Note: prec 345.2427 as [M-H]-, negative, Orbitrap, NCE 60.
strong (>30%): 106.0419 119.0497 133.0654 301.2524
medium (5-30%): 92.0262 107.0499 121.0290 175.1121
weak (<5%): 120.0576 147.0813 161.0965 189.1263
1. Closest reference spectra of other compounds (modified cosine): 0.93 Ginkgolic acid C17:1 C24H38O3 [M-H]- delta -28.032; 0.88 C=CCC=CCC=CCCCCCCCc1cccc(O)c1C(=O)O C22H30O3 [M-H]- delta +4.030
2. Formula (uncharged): C22H34O3
3. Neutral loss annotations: CO2 (carbon dioxide) to 301.2524
4. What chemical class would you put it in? Benzene and substituted derivatives / Benzoic acids and derivatives
5. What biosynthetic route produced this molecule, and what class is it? Polyketides; Aromatic polyketides; Catechols with side chains
6. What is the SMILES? CCCCCCC=CCCCCCCCc1cccc(O)c1C(=O)O
7. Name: Ginkgolic acid
8. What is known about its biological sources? Ginkgo biloba, Anacardium occidentale
